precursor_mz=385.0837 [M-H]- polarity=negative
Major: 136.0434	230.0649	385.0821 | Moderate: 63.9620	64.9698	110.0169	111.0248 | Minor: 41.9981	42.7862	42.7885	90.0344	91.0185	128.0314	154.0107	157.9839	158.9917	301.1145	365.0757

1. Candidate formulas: C17H17F3N2O3S (-0.6 ppm), C14H15F5N2O5 (+2.2 ppm), C9H20Cl2N10OS (-2.5 ppm); 90 CHNOPSFCl formulas within 5 ppm
2. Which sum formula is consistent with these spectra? C17H17F3N2O3S
3. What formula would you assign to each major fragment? 136.0434 C4H10NO2S-; 128.0314 C6H4F2N-; 64.9698 HO2S-; 63.9620 O2S-
4. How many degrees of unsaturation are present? 9
5. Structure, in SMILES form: CCC(C)NS(=O)(=O)c1ccc(F)c(C(=O)Nc2ccc(F)c(F)c2)c1
6. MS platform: Orbitrap ID-X
7. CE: merged NCE 20/30/60
